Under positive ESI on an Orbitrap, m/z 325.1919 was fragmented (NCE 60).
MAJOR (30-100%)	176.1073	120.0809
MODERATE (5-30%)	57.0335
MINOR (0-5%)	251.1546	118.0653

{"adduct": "[M+H]+", "neutral_losses": "C3H6O2 (C3H6O2 (methyl acetate or propionic acid)) to 251.1546", "formula": "C20H24N2O2", "smiles": "CCC(=O)N(CCN(C(=O)CC)c1ccccc1)c1ccccc1"}
